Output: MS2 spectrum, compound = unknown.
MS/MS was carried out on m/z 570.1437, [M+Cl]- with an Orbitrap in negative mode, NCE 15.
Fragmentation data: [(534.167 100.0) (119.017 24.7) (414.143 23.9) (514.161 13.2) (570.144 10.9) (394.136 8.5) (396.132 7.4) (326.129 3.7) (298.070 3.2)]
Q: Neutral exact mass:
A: 535.1764
Q: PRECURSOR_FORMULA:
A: C23H29ClF4N3O5S-
Q: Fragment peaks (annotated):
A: 534.167 C23H28F4N3O5S-, 514.161 C23H27F3N3O5S-, 119.017 C4H7O2S-
Q: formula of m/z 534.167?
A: C23H28F4N3O5S-
Q: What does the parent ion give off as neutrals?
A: ClH (hydrogen chloride) to 534.167
Q: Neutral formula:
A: C23H29F4N3O5S
Q: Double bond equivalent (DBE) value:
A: 9
Q: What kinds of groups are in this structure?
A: amide, sulfone, ketone, secondary amine, benzene ring, trifluoromethyl, aryl fluoride
Q: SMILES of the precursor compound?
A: CCC(NC(=O)C(CS(=O)(=O)CC1CC1)NC(c1ccc(F)cc1)C(F)(F)F)C(=O)C(=O)NC1CC1
